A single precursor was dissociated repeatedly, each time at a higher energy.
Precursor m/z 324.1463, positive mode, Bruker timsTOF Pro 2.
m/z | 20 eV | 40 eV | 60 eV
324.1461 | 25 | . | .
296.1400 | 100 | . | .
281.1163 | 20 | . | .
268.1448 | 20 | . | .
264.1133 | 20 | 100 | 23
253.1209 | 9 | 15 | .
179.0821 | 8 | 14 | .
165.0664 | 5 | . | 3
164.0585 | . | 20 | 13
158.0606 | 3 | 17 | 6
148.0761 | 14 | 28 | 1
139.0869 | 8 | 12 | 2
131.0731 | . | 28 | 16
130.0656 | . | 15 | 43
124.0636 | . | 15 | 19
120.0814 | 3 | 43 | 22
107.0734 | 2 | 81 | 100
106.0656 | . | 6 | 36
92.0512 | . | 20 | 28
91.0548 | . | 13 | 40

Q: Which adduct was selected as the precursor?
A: [M+H]+
Q: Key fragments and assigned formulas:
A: 139.0869 C7H11N2O+, 106.0656 C7H8N+, 92.0512 C6H6N+, 91.0548 C7H7+
Q: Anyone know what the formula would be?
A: C17H17N5O2
Q: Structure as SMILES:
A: COc1ccc(C)nc1NC(=O)c1cn(-c2cccc(C)c2)nn1
